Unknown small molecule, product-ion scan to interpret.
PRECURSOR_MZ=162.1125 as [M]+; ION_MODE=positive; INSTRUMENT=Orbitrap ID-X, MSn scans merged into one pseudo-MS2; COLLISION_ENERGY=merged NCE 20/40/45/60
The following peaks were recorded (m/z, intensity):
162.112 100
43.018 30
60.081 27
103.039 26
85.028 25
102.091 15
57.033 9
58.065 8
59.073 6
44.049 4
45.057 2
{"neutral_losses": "C3H9N (trimethylamine) to 103.039", "formula": "C7H16NO3+", "smiles": "C[N+](C)(C)CC(O)CC(=O)O", "name": "L-carnitine", "reported_from": "Homo sapiens, Caenorhabditis elegans"}
